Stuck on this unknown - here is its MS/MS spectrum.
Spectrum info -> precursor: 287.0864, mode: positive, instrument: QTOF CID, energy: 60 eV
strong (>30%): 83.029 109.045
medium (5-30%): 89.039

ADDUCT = [M+H]+
NEUTRAL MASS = 286.0787
PRECURSOR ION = C12H16FN2O3S+
FRAGMENTS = 109.045 C7H6F+, 89.039 C7H5+
DIAGNOSTIC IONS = 109.045 = fluorobenzyl
FORMULA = C12H15FN2O3S
RDBE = 6
GROUPS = lactam, sulfonamide, benzene ring, aryl fluoride
SMILES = Cc1cc(S(=O)(=O)NC2CCC(=O)NC2)ccc1F
